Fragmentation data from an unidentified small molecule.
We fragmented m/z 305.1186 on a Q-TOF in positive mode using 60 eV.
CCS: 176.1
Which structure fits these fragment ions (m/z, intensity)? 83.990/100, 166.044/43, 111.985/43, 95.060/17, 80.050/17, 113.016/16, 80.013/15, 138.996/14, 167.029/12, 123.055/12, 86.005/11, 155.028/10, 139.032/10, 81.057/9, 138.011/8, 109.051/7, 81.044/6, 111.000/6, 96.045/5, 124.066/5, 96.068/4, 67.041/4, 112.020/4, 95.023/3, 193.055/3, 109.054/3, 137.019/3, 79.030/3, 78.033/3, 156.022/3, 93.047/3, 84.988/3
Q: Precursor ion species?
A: [M+H]+
Q: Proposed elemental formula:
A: C13H16N6OS
Q: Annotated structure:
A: C(NCCn1cccn1)c1cc(=O)n2nc(CC)sc2n1
